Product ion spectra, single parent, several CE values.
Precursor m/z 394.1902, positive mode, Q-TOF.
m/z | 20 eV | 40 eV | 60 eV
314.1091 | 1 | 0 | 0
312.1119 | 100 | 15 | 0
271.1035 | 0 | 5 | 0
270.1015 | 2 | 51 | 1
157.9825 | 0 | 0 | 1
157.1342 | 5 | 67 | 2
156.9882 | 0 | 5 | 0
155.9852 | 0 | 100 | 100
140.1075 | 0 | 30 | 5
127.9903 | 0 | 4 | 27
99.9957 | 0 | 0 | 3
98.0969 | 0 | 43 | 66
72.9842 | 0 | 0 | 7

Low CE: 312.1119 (C14H19ClN3O3+) most intense. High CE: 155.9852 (C6H3ClNO2+) most intense.
Question: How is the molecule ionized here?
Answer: [M+H]+
Question: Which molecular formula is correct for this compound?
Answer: C20H28ClN3O3
Question: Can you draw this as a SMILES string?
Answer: CC(=O)N1CCC(CNC(=O)c2cnc(OC3CCCCC3)c(Cl)c2)CC1
Question: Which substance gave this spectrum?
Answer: N-[(1-acetylpiperidin-4-yl)methyl]-5-chloro-6-(cyclohexyloxy)pyridine-3-carboxamide
